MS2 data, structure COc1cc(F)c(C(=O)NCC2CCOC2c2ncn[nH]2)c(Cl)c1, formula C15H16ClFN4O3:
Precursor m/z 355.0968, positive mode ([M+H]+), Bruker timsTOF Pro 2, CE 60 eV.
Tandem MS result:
186.996 = 100 C8H5ClFO2+
171.973 = 8
152.083 = 3
143.978 = 24
134.073 = 2
131.007 = 13 C6H5ClF+
128.991 = 5 C6H3ClF+
122.072 = 12
111.000 = 3
96.038 = 13 C6H5F+
95.061 = 2
95.030 = 21 C6H4F+
83.049 = 3 C5H7O+
82.040 = 2 C3H4N3+
78.035 = 3
75.023 = 5
CCS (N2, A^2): 177.8
